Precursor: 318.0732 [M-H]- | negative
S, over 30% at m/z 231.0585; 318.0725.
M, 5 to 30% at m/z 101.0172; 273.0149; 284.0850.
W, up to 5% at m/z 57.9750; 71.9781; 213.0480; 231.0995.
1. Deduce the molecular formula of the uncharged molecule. C15H17N3OS2
2. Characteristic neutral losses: C2H7N (dimethylamine or ethylamine) to 273.0149
3. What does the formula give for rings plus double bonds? 9
4. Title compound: N-ethyl-2-[(5-methyl-4-phenyl-3-thienyl)carbonyl]hydrazinecarbothioamide
5. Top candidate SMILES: Cc1scc(C(=O)NNC(=S)NCC)c1-c1ccccc1
6. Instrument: Orbitrap ID-X
7. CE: 20% (normalized)
